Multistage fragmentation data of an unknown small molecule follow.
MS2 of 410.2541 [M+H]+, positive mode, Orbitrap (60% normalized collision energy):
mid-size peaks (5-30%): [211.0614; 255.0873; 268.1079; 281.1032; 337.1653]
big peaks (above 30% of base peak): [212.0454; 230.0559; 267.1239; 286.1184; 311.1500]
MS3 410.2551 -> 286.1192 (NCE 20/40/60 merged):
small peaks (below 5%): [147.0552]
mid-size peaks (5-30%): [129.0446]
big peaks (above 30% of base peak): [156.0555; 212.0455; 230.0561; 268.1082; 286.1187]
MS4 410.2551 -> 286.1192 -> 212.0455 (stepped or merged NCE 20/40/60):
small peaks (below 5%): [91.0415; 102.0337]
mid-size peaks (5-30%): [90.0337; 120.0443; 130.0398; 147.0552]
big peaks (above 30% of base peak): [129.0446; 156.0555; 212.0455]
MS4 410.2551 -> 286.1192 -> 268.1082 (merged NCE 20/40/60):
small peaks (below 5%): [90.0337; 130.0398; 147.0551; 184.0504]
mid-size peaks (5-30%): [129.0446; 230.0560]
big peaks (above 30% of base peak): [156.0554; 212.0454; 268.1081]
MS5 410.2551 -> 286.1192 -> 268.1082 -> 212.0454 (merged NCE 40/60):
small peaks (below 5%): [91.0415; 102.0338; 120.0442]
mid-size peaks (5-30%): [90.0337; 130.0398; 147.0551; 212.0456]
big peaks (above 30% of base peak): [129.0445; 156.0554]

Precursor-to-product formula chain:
C23H32N5O2+ -(C5H18NO2)-> C18H14N4+
Question: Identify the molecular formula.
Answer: C23H31N5O2
Question: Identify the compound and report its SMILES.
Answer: CC(C)CN1CCN(C(=O)c2cc3c(=O)n(CC(C)C)c4ccccc4n3n2)CC1
Question: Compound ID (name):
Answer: 5-(2-METHYLPROPYL)-2-[4-(2-METHYLPROPYL)PIPERAZINE-1-CARBONYL]-4H,5H-PYRAZOLO[1,5-A]QUINOXALIN-4-ONE
